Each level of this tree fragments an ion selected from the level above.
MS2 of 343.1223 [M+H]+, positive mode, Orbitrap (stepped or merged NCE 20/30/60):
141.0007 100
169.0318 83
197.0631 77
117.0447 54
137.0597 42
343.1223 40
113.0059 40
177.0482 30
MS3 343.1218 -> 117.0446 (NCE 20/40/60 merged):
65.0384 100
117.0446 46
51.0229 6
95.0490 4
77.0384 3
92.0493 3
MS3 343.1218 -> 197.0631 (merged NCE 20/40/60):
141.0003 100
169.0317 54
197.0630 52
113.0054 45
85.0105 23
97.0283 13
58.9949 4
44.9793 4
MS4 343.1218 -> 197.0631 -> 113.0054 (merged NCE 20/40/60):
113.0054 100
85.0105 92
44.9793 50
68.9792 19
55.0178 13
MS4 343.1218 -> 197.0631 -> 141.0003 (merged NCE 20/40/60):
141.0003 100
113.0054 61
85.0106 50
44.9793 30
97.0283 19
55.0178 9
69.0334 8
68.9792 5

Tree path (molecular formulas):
C17H19N4O2S+ -(C7H6N4)-> C10H13O2S+ -(C4H8)-> C6H5O2S+
Empirical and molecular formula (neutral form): C17H18N4O2S
Structure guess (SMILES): CCOc1ccc(OCCSc2nnnn2-c2ccccc2)cc1
